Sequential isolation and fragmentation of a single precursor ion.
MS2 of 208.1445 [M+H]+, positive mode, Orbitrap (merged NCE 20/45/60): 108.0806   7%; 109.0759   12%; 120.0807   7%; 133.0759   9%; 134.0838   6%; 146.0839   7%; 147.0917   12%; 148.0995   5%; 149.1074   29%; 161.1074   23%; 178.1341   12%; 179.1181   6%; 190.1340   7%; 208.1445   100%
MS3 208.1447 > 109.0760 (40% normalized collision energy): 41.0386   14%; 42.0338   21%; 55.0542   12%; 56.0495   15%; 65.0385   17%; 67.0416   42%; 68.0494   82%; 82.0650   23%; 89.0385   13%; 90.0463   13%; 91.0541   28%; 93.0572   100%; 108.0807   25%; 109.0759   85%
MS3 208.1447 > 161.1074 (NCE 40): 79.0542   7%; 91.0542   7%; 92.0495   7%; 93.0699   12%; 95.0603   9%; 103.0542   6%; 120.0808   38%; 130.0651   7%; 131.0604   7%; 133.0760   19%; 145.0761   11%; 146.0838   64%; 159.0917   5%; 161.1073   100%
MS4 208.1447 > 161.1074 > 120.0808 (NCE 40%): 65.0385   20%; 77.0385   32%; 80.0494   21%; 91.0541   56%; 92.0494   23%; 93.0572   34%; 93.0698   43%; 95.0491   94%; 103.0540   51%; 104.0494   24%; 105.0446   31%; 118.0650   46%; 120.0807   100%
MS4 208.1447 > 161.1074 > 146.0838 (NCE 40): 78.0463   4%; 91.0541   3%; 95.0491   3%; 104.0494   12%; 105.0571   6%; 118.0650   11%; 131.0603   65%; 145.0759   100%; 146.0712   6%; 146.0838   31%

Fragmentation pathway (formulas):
C11H18N3O+ -(C5H9NO)-> C6H9N2+
C11H18N3O+ -(CH5NO)-> C10H13N2+ -(C2H3N)-> C8H10N+
C11H18N3O+ -(CH5NO)-> C10H13N2+ -(CH3)-> C9H10N2+
{"formula": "C11H17N3O", "smiles": "Cn1cnc2c1CCNC21CCOCC1"}
